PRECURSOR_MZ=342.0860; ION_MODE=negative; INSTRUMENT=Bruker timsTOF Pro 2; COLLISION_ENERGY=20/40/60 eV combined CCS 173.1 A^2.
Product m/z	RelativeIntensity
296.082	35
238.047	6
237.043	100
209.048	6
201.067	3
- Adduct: [M+HCOO]-
- Formula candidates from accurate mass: C11H18ClF2N3S (0.0 ppm), C13H16ClN3O3 (-0.7 ppm), C11H20FNO3S2 (+3.1 ppm), C9H9F2N9O (-6.8 ppm), C12H21Cl2NO3 (-6.9 ppm); 38 CHNOPSFCl formulas within 10 ppm
- Elemental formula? C13H16ClN3O3
- Which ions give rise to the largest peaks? 296.082 C13H15ClN3O3-, 237.043 C11H10ClN2O2-, 209.048 C10H10ClN2O-, 201.067 C11H9N2O2-
- What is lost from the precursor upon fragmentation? CH2O2 (formic acid from the adduct) to 296.082
- What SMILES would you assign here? NC(=O)CC1(O)CCCN(C(=O)c2ccc(Cl)cn2)C1
- Identified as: 2-[1-(5-chloropyridine-2-carbonyl)-3-hydroxypiperidin-3-yl]acetamide
